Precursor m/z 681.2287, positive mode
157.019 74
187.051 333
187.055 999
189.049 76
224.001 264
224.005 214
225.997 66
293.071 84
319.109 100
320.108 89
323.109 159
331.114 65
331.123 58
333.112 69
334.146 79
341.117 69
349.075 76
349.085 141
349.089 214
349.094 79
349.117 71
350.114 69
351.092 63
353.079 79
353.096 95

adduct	[2M+H]+
formula	C15H20N2O5S
precursor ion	C30H41N4O10S2+
smiles	CNS(=O)(=O)c1cccc(NC(=O)C(C(=O)O)C2CCCC2)c1
instrument	Bruker timsTOF Pro 2
collision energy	40 eV
ccs	245.6
